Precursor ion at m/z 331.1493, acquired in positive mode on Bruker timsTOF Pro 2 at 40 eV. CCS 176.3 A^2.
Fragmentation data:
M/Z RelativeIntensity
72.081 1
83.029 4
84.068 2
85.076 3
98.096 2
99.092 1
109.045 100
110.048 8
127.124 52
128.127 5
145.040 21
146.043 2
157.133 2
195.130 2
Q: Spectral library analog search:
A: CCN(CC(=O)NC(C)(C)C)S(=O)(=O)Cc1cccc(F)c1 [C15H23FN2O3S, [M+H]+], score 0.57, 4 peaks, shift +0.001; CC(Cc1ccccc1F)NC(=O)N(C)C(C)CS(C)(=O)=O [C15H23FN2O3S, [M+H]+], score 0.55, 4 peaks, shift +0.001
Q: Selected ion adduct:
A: [M+H]+
Q: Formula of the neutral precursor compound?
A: C15H23FN2O3S
Q: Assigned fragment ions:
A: 127.124 C7H15N2+, 109.045 C7H6F+
Q: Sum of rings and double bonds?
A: 5
Q: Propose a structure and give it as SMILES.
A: CCC(CO)N1CCN(S(=O)(=O)Cc2cccc(F)c2)CC1
